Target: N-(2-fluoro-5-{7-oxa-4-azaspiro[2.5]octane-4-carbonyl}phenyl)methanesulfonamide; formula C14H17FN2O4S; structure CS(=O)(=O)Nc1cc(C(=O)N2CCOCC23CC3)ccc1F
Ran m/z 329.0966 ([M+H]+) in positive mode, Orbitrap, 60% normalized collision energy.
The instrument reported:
ions = {109.032: 17, 126.035: 7, 127.043: 3, 137.027: 100, 181.053: 5, 216.013: (11, "C8H7FNO3S+")}
